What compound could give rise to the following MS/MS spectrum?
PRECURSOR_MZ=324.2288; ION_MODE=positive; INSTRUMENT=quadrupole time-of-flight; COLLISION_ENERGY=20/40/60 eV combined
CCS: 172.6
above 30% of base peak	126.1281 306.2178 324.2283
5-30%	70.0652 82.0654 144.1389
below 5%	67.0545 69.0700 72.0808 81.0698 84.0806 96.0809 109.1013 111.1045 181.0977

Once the [M+H]+ adduct is accounted for, M = 324.2288 - 1.0073 = 323.2215 Da.
Even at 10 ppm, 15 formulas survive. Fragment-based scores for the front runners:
C10H29N9OS -0.2 ppm, 100%
C17H29N3O3 +2.0 ppm, 100%
C12H30ClN7O +4.6 ppm, 90%
C11H30N7O2P +5.1 ppm, 99%
C10H26FN9O2 +6.7 ppm, 99%
Equal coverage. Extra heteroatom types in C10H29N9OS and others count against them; C17H29N3O3 stands (+2.0 ppm, RDBE 5).
Annotated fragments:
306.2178 C17H28N3O2+, loss of water (H2O)
144.1389 C8H18NO+, loss of C9H12N2O2
126.1281 C8H16N+, loss of C9H14N2O3
109.1013 C8H13+, loss of C9H17N3O3
96.0809 C6H10N+, loss of C11H20N2O3
82.0654 C5H8N+, loss of C12H22N2O3
70.0652 C4H8N+, loss of C13H22N2O3
Substructure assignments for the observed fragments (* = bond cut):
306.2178 *C(C)(C)CN(CC(*)(C)C)C(=O)NCCCc1c(C)noc1C
144.1389 *N1CC(C)(C)OC(C)(C)C1
Our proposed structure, c1(CCCNC(=O)N2CC(C)(C)OC(C)(C)C2)c(C)noc1C, matches the formula C17H29N3O3.
